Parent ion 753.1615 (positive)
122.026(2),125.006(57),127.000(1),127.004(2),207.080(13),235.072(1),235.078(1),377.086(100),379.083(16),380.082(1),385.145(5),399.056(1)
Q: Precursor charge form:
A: [2M+H]+
Q: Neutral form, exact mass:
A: 376.0763
Q: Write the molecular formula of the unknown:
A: C14H20N2O6S2
Q: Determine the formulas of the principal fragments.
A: 125.006 C6H5OS+
Q: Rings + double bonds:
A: 6
Q: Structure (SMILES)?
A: Cc1ccc(C(=O)N2CCOC(CN(CC(=O)O)S(C)(=O)=O)C2)s1
Q: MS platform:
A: Bruker timsTOF Pro 2
Q: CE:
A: stepped 20/40/60 eV
Q: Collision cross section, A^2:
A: 251.9
